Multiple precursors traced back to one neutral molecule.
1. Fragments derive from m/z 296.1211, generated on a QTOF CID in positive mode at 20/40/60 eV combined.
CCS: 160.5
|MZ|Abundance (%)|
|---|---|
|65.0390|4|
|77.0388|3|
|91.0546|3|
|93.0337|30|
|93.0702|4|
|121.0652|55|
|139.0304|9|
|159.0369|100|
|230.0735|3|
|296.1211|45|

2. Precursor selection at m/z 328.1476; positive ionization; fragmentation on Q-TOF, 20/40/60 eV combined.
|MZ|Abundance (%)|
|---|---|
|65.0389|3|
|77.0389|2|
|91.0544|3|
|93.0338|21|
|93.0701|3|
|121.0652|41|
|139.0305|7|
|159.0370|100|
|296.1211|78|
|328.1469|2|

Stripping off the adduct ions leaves 327.1400 from 296.1211 as [M+H-CH3OH]+, 327.1403 from 328.1476 as [M+H]+.
FORMULA: C15H19F2N3O3
FRAGMENTS: from the [M+H-CH3OH]+ precursor, 159.0369 C6H5F2N2O+; 139.0304 C6H4FN2O+; 121.0652 C8H9O+; 93.0337 C6H5O+; 65.0390 C5H5+
NAME: methyl 3-[5-(difluoromethyl)-1-methyl-1H-pyrazole-4-amido]bicyclo[2.2.1]heptane-2-carboxylate
SMILES: COC(=O)C1C2CCC(C2)C1NC(=O)c1cnn(C)c1C(F)F
